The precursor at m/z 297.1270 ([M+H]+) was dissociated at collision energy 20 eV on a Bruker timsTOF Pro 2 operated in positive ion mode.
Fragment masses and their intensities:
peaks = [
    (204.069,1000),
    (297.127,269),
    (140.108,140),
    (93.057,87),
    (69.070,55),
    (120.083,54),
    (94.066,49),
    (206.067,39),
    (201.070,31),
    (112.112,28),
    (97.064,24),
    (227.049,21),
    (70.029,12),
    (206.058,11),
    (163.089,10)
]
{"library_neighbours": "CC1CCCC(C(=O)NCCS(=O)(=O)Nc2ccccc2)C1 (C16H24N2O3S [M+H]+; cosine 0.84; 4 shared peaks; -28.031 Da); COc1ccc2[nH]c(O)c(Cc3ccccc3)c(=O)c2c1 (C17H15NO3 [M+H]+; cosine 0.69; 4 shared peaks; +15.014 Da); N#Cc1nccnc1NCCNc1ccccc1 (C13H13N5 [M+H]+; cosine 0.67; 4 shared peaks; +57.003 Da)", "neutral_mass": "296.1195", "formula": "C14H20N2O3S", "smiles": "CC(C(=O)NCCS(=O)(=O)Nc1ccccc1)C1CC1"}
